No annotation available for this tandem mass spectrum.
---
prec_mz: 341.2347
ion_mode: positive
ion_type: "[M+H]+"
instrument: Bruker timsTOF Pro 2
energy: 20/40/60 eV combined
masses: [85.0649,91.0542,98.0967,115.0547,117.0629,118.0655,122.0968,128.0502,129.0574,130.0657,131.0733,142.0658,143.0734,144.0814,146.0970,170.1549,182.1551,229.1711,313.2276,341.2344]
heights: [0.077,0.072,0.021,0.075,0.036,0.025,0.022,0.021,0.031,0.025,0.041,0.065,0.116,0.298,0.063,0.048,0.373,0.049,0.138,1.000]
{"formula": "C20H28N4O", "groups": "tertiary amine; benzene ring; piperidine", "name": "1-{[1-(2-methylphenyl)-1H-1,2,3-triazol-4-yl]methyl}-3-(oxan-2-yl)piperidine", "smiles": "Cc1ccccc1-n1cc(CN2CCCC(C3CCCCO3)C2)nn1"}
